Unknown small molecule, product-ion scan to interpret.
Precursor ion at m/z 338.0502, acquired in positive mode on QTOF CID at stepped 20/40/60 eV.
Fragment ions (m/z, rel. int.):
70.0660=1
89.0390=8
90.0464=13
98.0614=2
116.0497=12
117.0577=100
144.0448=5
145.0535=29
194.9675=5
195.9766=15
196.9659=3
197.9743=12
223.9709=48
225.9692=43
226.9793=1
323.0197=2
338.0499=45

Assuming [M+H]+, what neutral mass results? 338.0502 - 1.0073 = 337.0429 Da.
Elemental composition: C14H16BrN3O2, +1.0 ppm, RDBE 8.
Major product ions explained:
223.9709 C9H7BrNO+, loss of C5H10N2O
195.9766 C8H7BrN+, loss of C6H10N2O2
194.9675 C8H6BrN+, loss of C6H11N2O2
145.0535 C9H7NO+, loss of C5H10BrN2O
144.0448 C9H6NO+, loss of C5H11BrN2O
117.0577 C8H7N+, loss of C6H10BrN2O2
116.0497 C8H6N+, loss of C6H11BrN2O2
Fragment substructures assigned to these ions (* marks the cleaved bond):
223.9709 *C(=O)c1cc(Br)cnc1C1CC1
195.9766 *c1cc(Br)cnc1C1CC1
194.9675 *c1cc(Br)cnc1C1CC1
145.0535 *C(=O)c1cc(*)cnc1C1CC1
The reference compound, NC(=O)C1CCN(C(=O)c2cc(Br)cnc2C2CC2)C1, has the formula C14H16BrN3O2.
